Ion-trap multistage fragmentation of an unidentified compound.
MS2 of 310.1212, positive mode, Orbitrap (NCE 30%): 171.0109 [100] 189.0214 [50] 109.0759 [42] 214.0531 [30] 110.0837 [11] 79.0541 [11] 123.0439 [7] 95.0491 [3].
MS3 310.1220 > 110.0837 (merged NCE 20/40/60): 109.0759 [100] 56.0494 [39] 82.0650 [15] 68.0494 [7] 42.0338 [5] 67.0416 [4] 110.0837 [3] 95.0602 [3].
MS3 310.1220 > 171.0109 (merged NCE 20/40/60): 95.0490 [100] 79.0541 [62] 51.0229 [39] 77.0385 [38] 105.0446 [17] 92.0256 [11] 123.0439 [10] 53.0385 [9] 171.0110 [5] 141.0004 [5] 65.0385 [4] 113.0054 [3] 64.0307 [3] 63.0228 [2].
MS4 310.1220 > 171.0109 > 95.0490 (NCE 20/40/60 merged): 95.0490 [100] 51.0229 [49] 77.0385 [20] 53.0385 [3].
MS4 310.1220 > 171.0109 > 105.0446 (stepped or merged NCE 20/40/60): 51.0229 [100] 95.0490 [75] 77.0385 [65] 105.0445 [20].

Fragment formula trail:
C14H20N3O3S+ -(C8H10NO3S)-> C6H10N2+
C14H20N3O3S+ -(C7H13N3)-> C7H7O3S+ -(CO2S)-> C6H7O+
Which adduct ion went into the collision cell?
[M+H]+
Empirical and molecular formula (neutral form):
C14H19N3O3S
Inferred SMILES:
COc1ccccc1S(=O)(=O)N(C)Cc1cnn(C)c1C
